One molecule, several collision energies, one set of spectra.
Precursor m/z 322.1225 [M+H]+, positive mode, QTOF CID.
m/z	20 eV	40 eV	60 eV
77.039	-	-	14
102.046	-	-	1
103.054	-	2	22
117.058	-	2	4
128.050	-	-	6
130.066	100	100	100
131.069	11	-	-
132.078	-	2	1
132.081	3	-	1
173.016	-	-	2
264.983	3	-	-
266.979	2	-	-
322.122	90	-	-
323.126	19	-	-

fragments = 130.066 C9H8N+, 77.039 C6H5+
formula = C15H19N3O3S
name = 2-(1H-indol-1-yl)-1-(4-methanesulfonylpiperazin-1-yl)ethan-1-one
smiles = CS(=O)(=O)N1CCN(C(=O)Cn2ccc3ccccc32)CC1
